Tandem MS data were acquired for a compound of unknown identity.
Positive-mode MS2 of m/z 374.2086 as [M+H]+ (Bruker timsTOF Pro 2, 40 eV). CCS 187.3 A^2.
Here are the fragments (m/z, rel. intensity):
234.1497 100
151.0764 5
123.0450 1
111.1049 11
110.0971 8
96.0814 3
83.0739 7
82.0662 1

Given [M+H]+, one obtains M = 374.2086 - 1.0073 = 373.2013 Da.
54 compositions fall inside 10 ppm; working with C20H27N3O4 (+3.1 ppm; RDBE 9).
What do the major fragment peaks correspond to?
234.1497 C14H20NO2+, loss of C6H8N2O2
151.0764 C9H11O2+, loss of C11H17N3O2
111.1049 C7H13N+, loss of C13H15N2O4
110.0971 C7H12N+, loss of C13H16N2O4
83.0739 C5H9N+, loss of C15H19N2O4
Candidate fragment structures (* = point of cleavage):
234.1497 *C1CCCCN1CCOc1ccccc1OC
151.0764 *CCOc1ccccc1OC
111.1049 *CCN1CCCCC1*
110.0971 *CCN1CCCCC1*
Final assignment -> 1-[2-(2-methoxyphenoxy)ethyl]-2-{5-[(2R)-oxolan-2-yl]-1,3,4-oxadiazol-2-yl}piperidine, C20H27N3O4, COc1ccccc1OCCN1CCCCC1c1nnc(C2CCCO2)o1
A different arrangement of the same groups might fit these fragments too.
